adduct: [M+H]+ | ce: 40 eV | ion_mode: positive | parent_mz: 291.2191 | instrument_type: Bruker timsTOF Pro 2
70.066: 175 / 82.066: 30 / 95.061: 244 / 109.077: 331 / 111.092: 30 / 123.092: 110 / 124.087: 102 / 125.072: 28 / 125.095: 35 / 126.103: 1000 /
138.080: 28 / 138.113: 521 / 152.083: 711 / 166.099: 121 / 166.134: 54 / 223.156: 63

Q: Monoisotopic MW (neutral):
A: 290.2107
Q: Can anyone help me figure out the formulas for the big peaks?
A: 152.083 C7H10N3O+; 126.103 C6H12N3+; 109.077 C6H9N2+; 95.061 C5H7N2+; 70.066 C4H8N+
Q: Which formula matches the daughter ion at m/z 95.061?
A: C5H7N2+
Q: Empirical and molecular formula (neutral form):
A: C16H26N4O
Q: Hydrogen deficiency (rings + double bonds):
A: 6
Q: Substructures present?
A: amide, tertiary amine, pyrazole
Q: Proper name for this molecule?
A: 2-[cyclopentyl(cyclopropyl)amino]-N-(1,3,5-trimethyl-1H-pyrazol-4-yl)acetamide
Q: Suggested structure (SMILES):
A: Cc1nn(C)c(C)c1NC(=O)CN(C1CCCC1)C1CC1
